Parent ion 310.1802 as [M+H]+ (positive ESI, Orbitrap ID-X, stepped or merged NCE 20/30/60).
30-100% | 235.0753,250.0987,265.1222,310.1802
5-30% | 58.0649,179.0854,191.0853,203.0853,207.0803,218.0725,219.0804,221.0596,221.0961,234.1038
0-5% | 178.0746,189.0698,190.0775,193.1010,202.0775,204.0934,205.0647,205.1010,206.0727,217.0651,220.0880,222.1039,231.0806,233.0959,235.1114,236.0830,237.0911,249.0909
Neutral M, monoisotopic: 309.1729. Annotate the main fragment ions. 265.1222 C18H17O2+, 250.0987 C17H14O2+, 235.0753 C16H11O2+, 234.1038 C17H14O+, 219.0804 C16H11O+, 207.0803 C15H11O+, 191.0853 C15H11+, 58.0649 C3H8N+. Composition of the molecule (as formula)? C20H23NO2. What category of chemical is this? 6,6a-secoaporphines. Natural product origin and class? Alkaloids > Tyrosine alkaloids > Aporphine alkaloids. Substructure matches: methoxy; tertiary amine; benzene ring. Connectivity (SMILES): COc1cc(CCN(C)C)c2ccc3ccccc3c2c1OC. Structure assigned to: Atherosperminine. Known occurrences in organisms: Annona muricata, Fissistigma glaucescens, Atherosperma moschatum.
